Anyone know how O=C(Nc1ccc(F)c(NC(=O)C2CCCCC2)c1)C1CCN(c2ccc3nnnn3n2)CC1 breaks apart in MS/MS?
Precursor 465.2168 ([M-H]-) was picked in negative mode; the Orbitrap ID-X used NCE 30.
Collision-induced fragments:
65.0142 55
67.0186 42 C4H3O-
92.0253 35
146.0608 49 C9H8NO-
147.0926 37
173.0729 31
189.0909 35
215.1185 288 C13H15N2O-
225.1034 43 C14H13N2O-
229.0840 131 C10H9N6O-
235.1247 318 C13H16FN2O-
241.0979 71 C14H13N2O2-
334.1944 32 C18H25FN3O2-
362.1871 999
382.1938 170
389.1982 128
465.2167 170 C23H26FN8O2-
